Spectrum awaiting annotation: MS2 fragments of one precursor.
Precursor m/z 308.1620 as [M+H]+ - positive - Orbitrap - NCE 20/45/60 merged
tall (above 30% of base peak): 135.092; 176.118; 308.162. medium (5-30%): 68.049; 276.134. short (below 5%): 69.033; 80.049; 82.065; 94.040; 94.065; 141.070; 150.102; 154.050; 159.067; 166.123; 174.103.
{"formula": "C16H17N7", "smiles": "c1(C#N)nccnc1N1CC(N(C)c2ccnc(C3CC3)n2)C1"}
